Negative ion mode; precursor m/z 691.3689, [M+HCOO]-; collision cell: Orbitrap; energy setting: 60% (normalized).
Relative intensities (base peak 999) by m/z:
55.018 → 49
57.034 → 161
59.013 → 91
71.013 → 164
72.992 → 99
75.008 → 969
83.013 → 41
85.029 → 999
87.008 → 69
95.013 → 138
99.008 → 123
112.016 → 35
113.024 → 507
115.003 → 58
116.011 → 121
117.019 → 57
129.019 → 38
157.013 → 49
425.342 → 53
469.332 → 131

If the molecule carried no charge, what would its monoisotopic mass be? 646.3717. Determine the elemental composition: C36H54O10. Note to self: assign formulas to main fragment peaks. 113.024 C5H5O3-, 85.029 C4H5O2-, 75.008 C2H3O3-. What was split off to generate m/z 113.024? C32H50O9. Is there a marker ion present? 113.024 = hexuronic-acid or hexose ring fragment; 59.013 = acetate or sugar cross-ring ion. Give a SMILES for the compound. CC1(C(=O)O)CCC2(C)CCC3(C)C(=CC(=O)C4C5(C)CCC(OC6OC(C(=O)O)C(O)C(O)C6O)C(C)(C)C5CCC43C)C2C1. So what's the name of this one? Monoglucuronylglycyrrhetinic acid.
